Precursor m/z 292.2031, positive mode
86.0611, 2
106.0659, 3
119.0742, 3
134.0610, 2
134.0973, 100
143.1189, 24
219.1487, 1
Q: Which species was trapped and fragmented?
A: [M+H]+
Q: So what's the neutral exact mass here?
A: 291.1947
Q: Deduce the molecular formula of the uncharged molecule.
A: C16H25N3O2
Q: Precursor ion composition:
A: C16H26N3O2+
Q: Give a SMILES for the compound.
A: C(C)c1cccc(NC(=O)CN(CC)CC(=O)NCC)c1
Q: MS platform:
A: Bruker timsTOF Pro 2
Q: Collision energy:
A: 40 eV
